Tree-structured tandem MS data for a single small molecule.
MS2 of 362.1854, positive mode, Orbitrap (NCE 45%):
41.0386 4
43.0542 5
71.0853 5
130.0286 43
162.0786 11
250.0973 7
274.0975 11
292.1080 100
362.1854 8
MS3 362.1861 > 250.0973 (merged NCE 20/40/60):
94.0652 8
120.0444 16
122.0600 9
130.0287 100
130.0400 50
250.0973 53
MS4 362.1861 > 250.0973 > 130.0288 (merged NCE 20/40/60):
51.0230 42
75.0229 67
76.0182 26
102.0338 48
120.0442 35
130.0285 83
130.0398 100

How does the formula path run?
C22H24N3O2+ -(C7H12O)-> C15H12N3O+ -(C7H8N2)-> C8H4NO+
Question: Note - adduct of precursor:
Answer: [M+H]+
Question: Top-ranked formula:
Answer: C22H23N3O2
Question: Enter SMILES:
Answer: CC(C)CCN1C(=O)CCc2cc(NC(=O)c3ccc(C#N)cc3)ccc21
